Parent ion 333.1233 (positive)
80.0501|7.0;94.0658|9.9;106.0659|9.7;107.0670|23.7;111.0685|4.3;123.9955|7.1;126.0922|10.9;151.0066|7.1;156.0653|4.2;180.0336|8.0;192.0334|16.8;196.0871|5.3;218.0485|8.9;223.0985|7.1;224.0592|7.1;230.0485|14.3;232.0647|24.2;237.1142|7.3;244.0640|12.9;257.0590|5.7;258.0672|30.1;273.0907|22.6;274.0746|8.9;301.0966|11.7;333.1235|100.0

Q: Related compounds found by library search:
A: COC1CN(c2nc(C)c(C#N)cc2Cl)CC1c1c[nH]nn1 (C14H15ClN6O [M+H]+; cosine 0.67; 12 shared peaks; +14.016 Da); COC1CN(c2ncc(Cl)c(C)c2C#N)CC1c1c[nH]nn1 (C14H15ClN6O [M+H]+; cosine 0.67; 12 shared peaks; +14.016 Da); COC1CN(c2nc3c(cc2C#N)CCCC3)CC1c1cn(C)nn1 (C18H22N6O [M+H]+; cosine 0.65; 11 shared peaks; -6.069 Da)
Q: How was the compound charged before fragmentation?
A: [M+H]+
Q: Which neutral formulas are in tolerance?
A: C15H17ClN6O (+2.4 ppm), C17H17FN2O4 (-3.6 ppm), C8H19F2N6O4P (-4.0 ppm), C16H22ClFO4 (-9.2 ppm); 76 CHNOPSFCl formulas within 10 ppm
Q: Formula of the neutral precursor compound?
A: C15H17ClN6O
Q: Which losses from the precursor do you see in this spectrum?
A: CH4O (methanol) to 301.0966
Q: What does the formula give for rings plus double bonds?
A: 10
Q: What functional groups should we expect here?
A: methoxy, nitrile, pyridine, pyrrolidine, aryl chloride
Q: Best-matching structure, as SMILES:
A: COC1CN(c2nc(C)c(C#N)cc2Cl)CC1c1cn(C)nn1
Q: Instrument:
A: Bruker timsTOF Pro 2
Q: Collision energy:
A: 20/40/60 eV combined
Q: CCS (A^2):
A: 174.6
